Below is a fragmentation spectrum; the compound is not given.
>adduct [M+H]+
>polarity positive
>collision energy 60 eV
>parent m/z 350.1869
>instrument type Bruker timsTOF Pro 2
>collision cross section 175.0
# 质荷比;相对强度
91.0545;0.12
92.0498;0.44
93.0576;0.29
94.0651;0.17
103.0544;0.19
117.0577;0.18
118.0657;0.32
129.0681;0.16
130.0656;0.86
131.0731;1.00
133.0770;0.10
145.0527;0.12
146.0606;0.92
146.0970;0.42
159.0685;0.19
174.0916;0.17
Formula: C21H23N3O2
Groups: amide; benzene ring; pyridine; indole
Smiles: [nH]1cc(CC(=O)N(Cc2cccnc2)C2CC2)c2c(OCC)cccc12
